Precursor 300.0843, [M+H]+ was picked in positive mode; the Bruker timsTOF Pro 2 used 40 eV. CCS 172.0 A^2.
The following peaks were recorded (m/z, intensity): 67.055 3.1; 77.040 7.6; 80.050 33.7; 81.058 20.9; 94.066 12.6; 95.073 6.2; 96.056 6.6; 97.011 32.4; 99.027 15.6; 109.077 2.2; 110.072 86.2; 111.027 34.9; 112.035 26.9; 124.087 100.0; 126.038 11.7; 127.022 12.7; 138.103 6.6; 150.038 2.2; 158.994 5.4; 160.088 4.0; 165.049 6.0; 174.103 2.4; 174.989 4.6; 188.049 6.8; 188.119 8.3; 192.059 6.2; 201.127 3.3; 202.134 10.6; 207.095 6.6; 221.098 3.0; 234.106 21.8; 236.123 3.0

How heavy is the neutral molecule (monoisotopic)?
299.0762
Which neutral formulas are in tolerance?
C12H9N7O3 (+1.1 ppm), C12H17N3O2S2 (+2.7 ppm), C11H22ClNO2S2 (-3.4 ppm), C10H19FNO4PS (+4.6 ppm), C12H11F6NO (+8.5 ppm); 44 CHNOPSFCl formulas within 10 ppm
Which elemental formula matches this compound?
C12H17N3O2S2
Annotate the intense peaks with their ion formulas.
124.087 C6H10N3+; 111.027 C6H7S+; 110.072 C5H8N3+
Any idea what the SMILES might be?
Cc1cc(S(=O)(=O)Nc2cc(C(C)C)n[nH]2)sc1C
